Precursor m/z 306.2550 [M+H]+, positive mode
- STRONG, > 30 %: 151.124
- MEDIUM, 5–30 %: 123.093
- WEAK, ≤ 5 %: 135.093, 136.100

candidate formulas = C15H32FN3O2 (-0.4 ppm), C17H36ClNO (-2.7 ppm), C18H31N3O (+3.3 ppm), C15H35N3OS (-7.7 ppm), C11H28FN9 (+8.4 ppm); 6 CHNOPSFCl formulas within 10 ppm
formula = C18H31N3O
precursor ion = C18H32N3O+
smiles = C(c1c(CC)nn(C)c1CC)N1CC(C)(C)C1C1CCCO1
instrument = Bruker timsTOF Pro 2
collision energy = 40 eV
ccs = 175.5
